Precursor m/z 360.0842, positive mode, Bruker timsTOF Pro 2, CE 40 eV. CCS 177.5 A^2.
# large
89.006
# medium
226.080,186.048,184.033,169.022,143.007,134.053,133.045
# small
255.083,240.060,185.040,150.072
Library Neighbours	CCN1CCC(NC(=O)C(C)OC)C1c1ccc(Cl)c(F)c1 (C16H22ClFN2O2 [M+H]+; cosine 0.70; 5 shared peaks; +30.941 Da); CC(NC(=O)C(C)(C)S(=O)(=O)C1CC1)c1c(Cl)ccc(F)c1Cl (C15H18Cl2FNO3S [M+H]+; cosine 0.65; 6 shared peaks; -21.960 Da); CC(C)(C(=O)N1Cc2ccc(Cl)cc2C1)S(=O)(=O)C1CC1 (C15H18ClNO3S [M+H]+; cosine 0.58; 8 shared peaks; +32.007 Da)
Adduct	[M+H]+
Candidate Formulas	C16H19ClFNO3S (+3.1 ppm), C12H15FN5O5P (-7.1 ppm), C28H9N (+9.5 ppm); 117 CHNOPSFCl formulas within 10 ppm
Formula	C16H19ClFNO3S
Fragments	226.080 C12H14ClFN+, 186.048 C9H10ClFN+, 89.006 C3H5OS+
Smiles	CC(C)(C(=O)NC1CC1c1c(F)cccc1Cl)S(=O)(=O)C1CC1
